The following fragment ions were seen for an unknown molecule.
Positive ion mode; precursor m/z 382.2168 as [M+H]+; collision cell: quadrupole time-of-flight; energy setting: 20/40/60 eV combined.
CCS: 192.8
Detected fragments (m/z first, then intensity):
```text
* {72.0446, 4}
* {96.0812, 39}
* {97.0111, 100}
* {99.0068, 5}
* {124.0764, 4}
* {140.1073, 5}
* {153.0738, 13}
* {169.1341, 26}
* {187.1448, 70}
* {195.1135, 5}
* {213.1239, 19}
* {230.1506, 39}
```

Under [M+H]+, neutral M equals 382.2168 - 1.0073 = 381.2095 Da.
A 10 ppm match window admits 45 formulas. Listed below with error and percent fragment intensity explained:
C16H32FN3O4S -0.6 ppm, 99%
C19H31N3O3S +2.4 ppm, 100%
C13H32N7O2PS +5.1 ppm, 82%
C12H28FN9O2S +6.4 ppm, 82%
C14H29F2N7OS -7.1 ppm, 76%
The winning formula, C19H31N3O3S, shows a +2.4 ppm deviation and RDBE 6.
Identify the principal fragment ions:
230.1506 C10H20N3O3+, loss of C9H12S
213.1239 C10H17N2O3+, loss of C9H15NS
195.1135 C10H15N2O2+, loss of C9H17NOS
187.1448 C9H19N2O2+, loss of C10H13NOS
169.1341 C9H17N2O+, loss of C10H15NO2S
153.0738 C9H13S+, loss of C10H19N3O3
140.1073 C8H14NO+, loss of C11H18N2O2S
97.0111 C5H5S+, loss of C14H27N3O3
96.0812 C6H10N+, loss of C13H22N2O3S
Candidate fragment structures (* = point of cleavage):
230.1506 *NC(=O)N1CCCC(O)(CC(=O)N(C)C)C1
213.1239 *C(=O)N1CCCC(O)(CC(=O)N(C)C)C1
195.1135 *C(=O)N1CCCC(*)(CC(=O)N(C)C)C1
187.1448 *N1CCCC(O)(CC(=O)N(C)C)C1
Final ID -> C1(O)(CC(=O)N(C)C)CCCN(C(=O)NC(CC(C)C)c2cccs2)C1 | C19H31N3O3S
